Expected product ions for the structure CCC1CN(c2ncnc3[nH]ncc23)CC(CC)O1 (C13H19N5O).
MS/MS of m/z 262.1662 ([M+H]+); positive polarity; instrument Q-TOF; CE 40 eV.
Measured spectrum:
262.1670 100 C13H20N5O+
190.1094 35 C9H12N5+
175.0863 10
174.0781 6 C8H8N5+
163.0990 26
163.0856 3
162.0779 7 C7H8N5+
160.0627 7 C7H6N5+
159.0673 6 C8H7N4+
149.0700 12
148.0626 94 C6H6N5+
146.0722 5
136.0629 26 C5H6N5+
135.0678 5
121.0523 35 C5H5N4+
120.0559 4
119.0361 8 C5H3N4+
109.0518 7
108.0473 3
93.0449 3
CCS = 162.8
